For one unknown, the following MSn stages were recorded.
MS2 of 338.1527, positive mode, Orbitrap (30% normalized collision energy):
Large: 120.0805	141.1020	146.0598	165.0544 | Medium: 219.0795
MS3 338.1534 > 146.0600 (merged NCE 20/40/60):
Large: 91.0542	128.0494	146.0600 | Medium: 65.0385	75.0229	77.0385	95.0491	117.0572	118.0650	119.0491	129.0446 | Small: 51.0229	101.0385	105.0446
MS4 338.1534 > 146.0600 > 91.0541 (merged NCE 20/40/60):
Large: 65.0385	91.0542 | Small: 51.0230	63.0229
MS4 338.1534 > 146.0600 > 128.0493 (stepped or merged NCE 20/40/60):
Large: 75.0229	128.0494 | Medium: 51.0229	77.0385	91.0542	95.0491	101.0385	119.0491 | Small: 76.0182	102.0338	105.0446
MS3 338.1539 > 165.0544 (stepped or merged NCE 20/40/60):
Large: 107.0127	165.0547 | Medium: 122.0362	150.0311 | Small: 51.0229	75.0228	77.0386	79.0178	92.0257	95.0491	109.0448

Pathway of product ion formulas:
C16H24N3O3S+ -(C7H16N2O2S)-> C9H8NO+ -(C2HNO)-> C7H7+
C16H24N3O3S+ -(C7H16N2O2S)-> C9H8NO+ -(H2O)-> C9H6N+
adduct	[M+H]+
formula	C16H23N3O3S
smiles	O=S(C)(=O)NCC1CCCCN1C(=O)N1CCc2ccccc21
